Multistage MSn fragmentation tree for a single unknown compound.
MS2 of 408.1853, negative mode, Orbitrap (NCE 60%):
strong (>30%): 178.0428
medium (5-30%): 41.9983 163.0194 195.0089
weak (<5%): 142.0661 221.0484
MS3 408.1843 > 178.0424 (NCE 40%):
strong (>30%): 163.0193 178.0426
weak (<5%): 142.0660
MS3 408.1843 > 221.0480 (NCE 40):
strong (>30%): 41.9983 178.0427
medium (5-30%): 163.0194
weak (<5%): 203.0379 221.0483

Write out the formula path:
C24H27ClN3O- -(C14H18N2O)-> C10H9ClN-
C24H27ClN3O- -(C13H17N)-> C11H10ClN2O-
adduct: [M-H]-
formula: C24H28ClN3O
smiles: c1cc(Cl)cc2c(CC)c(C(=O)NCCc3ccc(N4CCCCC4)cc3)[nH]c12
